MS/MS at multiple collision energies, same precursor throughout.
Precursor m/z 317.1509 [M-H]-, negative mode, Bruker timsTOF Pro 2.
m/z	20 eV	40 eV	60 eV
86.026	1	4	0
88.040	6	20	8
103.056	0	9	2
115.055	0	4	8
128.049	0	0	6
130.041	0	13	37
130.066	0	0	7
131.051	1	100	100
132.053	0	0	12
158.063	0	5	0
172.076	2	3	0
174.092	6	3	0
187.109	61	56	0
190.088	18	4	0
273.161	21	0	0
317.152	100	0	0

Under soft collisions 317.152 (C17H21N2O4-) leads; under hard collisions 131.051 (C9H7O-) leads.
For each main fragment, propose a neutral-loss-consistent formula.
273.161 C16H21N2O2-; 190.088 C11H12NO2-; 187.109 C8H15N2O3-; 131.051 C9H7O-; 130.041 C9H6O-; 88.040 C3H6NO2-
Assigned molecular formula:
C17H22N2O4
Structural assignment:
CN(CC(=O)O)CC1CN(C(=O)C2Cc3ccccc32)CCO1
